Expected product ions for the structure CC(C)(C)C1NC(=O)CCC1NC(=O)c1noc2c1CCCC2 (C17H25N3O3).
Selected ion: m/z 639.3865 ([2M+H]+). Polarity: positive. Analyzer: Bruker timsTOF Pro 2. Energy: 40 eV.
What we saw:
154.124: 3% <C9H16NO+>; 302.187: 14% <C17H24N3O2+>; 320.197: 100% <C17H26N3O3+>
